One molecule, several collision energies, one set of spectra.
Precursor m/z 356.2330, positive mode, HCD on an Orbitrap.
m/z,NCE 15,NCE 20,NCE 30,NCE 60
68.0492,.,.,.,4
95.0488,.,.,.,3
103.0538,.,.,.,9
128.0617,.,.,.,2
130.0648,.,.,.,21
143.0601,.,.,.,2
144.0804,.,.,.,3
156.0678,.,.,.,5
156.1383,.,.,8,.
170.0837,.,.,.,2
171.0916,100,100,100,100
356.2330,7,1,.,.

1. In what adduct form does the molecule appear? [M+H]+
2. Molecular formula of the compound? C21H29N3O2
3. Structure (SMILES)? Cc1nn(-c2ccccc2)cc1CNCC1CCC2(CCOCC2)C1O
